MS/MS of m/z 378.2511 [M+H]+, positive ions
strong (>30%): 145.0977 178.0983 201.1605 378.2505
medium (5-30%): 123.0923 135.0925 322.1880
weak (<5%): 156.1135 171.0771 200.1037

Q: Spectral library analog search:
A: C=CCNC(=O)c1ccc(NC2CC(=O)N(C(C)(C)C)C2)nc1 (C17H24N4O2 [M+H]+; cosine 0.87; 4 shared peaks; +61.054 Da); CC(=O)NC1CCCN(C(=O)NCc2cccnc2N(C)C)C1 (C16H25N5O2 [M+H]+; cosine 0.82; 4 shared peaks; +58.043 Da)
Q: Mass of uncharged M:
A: 377.2427
Q: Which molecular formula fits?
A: C19H31N5O3
Q: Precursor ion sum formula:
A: C19H32N5O3+
Q: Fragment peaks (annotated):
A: 201.1605 C10H21N2O2+; 178.0983 C9H12N3O+; 145.0977 C6H13N2O2+
Q: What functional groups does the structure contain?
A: urea; carbamate; pyridine; piperidine
Q: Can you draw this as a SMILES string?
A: C1(NC(=O)OC(C)(C)C)CCCN(C(=O)NCc2cccnc2N(C)C)C1
Q: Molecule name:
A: tert-butyl N-[1-({[2-(dimethylamino)pyridin-3-yl]methyl}carbamoyl)piperidin-3-yl]carbamate
Q: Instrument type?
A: Bruker timsTOF Pro 2
Q: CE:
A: 20 eV
Q: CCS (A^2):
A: 193.5
